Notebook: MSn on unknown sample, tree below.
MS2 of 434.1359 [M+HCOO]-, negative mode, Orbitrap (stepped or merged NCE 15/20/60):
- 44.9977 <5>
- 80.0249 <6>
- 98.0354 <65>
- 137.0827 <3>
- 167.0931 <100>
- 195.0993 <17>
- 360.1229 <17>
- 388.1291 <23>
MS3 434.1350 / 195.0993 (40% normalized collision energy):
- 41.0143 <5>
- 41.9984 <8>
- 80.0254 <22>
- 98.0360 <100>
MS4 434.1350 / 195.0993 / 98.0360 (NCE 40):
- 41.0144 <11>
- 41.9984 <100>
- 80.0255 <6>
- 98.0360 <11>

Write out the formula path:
C18H21ClN7O4-, minus C11H10ClNO3 gives C7H11N6O-
Question: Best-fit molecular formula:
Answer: C17H20ClN7O2
Question: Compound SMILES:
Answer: O=C(Cn1cnnn1)N1CCN(C(=O)NC2CCc3c(Cl)cccc32)CC1
